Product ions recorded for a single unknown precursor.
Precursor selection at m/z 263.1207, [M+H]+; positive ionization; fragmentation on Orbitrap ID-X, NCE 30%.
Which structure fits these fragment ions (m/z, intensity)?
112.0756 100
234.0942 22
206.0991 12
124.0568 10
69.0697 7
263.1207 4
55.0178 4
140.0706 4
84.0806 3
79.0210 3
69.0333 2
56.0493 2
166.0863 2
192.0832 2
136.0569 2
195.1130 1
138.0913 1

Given [M+H]+, one obtains M = 263.1207 - 1.0073 = 262.1134 Da.
Accurate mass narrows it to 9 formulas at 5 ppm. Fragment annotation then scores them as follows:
C11H16F2N2O3 +2.0 ppm, 98%
C14H18N2OS -2.1 ppm, 69%
C9H18F4N2S +2.8 ppm, 19%
C7H15FN8S +3.7 ppm, 19%
Under C11H16F2N2O3, m/z 124.0568 reads as C4H8F2NO+; under C14H18N2OS it has no valid formula.
The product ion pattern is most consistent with C11H16F2N2O3 (mass error +2.0 ppm, RDBE 4).
Taking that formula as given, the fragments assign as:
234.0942 C10H14F2NO3+, loss of CH3N
206.0991 C9H14F2NO2+, loss of C2H3NO
140.0706 C7H10NO2+, loss of C4H7F2NO
124.0568 C4H8F2NO+, loss of C7H9NO2
112.0756 C6H10NO+, loss of C5H7F2NO2
69.0697 C5H9+, loss of C6H8F2N2O3
55.0178 C3H3O+, loss of C8H14F2N2O2
Interpreted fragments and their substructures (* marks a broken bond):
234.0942 *C(=O)CCC(*)(C)C(=O)N1CC(OC(F)F)C1
140.0706 *C(=O)C1(C)CCC(=O)NC1
124.0568 *N1CC(OC(F)F)C1
112.0756 *C1(C)CCC(=O)NC1
Structure: CC1(C(=O)N2CC(OC(F)F)C2)CCC(=O)NC1 (C11H16F2N2O3).
